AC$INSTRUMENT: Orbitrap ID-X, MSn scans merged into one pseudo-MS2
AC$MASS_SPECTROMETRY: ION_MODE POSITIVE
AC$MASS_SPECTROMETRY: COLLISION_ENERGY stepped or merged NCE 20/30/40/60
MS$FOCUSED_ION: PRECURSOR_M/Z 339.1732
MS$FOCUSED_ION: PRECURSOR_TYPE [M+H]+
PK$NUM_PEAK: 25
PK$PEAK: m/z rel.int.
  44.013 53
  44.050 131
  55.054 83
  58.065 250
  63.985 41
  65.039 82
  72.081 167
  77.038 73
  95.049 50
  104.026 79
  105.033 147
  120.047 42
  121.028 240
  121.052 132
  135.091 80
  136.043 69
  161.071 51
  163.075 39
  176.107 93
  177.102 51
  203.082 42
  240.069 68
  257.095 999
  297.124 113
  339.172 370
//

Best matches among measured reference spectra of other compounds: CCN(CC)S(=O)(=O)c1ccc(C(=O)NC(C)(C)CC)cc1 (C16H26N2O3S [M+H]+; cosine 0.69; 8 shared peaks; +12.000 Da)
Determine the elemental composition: C17H26N2O3S
Which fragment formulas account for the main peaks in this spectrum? 257.095 C11H17N2O3S+; 176.107 C11H14NO+; 121.052 C7H7NO+; 105.033 C7H5O+; 72.081 C4H10N+; 58.065 C3H8N+; 55.054 C4H7+; 44.050 C2H6N+
Identify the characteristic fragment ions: 105.033 = benzoyl, 77.038 = phenyl
Structure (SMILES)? CCN(CC)S(=O)(=O)c1ccc(C(=O)NC2CCCCC2)cc1
